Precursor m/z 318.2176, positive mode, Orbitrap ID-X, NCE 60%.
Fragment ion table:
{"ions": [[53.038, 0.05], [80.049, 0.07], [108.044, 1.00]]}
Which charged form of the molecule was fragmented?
[M+H]+
Give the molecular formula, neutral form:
C18H27N3O2
Main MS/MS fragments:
108.044 C6H6NO+; 80.049 C5H6N+; 53.038 C4H5+
Structure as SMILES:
C1C(NC(=O)C2CCC2)CCN1Cc1ccc(OCCC)nc1
Title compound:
N-{1-[(6-PROPOXYPYRIDIN-3-YL)METHYL]PYRROLIDIN-3-YL}CYCLOBUTANECARBOXAMIDE
